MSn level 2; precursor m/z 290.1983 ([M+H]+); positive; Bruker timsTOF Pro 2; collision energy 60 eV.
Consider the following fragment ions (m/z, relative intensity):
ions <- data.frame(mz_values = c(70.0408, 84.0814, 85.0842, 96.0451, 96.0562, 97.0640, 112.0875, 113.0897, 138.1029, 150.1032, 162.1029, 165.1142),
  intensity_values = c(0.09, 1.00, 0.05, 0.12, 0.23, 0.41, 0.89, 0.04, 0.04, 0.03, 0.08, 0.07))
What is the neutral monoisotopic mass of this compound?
289.1903
Possible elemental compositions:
C15H23N5O (+2.6 ppm), C15H31NS2 (+4.3 ppm), C10H23F4N5 (+7.1 ppm); 8 CHNOPSFCl formulas within 10 ppm
What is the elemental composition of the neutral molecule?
C15H23N5O
RDB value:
7
Candidate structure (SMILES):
Cc1oncc1CN1CCCCC1c1n[nH]c(C(C)C)n1
